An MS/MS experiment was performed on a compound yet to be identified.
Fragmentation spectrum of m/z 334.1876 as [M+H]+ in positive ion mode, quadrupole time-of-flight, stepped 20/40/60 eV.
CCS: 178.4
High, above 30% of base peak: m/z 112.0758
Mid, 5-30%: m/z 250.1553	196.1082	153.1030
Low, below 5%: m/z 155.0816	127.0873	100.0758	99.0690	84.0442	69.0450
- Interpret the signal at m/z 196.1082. C9H14N3O2+
- What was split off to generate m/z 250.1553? C3H4N2O
- What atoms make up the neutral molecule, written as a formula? C16H23N5O3
- How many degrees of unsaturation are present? 8
- Moieties: tertiary amine; morpholine
- SMILES: Cc1noc(C2C(C)OCCN2Cc2nc(C3CCCC3)no2)n1
